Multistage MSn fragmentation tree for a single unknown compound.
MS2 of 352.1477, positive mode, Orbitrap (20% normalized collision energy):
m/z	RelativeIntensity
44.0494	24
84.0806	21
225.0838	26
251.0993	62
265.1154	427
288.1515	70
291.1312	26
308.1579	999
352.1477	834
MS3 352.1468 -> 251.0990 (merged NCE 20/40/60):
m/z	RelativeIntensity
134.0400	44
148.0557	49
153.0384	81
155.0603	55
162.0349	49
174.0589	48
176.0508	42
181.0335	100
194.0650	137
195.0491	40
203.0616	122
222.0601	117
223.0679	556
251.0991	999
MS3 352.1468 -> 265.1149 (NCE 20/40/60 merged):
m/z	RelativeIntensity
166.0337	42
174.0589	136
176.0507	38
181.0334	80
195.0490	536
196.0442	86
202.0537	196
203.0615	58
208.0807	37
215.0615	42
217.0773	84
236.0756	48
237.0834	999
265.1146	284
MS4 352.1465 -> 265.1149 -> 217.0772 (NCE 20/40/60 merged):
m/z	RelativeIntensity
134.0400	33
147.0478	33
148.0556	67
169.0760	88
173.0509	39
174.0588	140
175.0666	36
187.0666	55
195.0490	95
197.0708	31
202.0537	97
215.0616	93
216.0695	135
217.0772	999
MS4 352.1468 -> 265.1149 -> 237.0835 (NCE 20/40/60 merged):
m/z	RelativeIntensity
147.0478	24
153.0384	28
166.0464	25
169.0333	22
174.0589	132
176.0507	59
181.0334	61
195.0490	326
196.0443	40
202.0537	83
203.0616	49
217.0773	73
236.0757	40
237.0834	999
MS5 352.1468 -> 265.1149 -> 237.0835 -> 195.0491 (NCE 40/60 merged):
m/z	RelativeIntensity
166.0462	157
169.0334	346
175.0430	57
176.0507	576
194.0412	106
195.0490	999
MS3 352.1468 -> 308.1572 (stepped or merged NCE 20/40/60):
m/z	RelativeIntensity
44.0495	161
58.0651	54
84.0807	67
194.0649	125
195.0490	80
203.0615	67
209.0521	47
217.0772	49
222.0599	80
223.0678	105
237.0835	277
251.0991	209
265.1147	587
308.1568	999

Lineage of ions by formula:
C17H20F2N3O3+ -(C4H7NO2)-> C13H13F2N2O+
C17H20F2N3O3+ -(C3H5NO2)-> C14H15F2N2O+ -(C2H5F)-> C12H10FN2O+
C17H20F2N3O3+ -(C3H5NO2)-> C14H15F2N2O+ -(C2H4)-> C12H11F2N2O+ -(C2H4N)-> C10H7F2NO+
C17H20F2N3O3+ -(CO2)-> C16H20F2N3O+
Question: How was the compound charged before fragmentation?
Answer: [M+H]+
Question: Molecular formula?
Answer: C17H19F2N3O3
Question: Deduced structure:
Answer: CCn1cc(C(=O)O)c(=O)c2cc(F)c(N3CCNC(C)C3)c(F)c21
Question: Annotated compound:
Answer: lomefloxacin
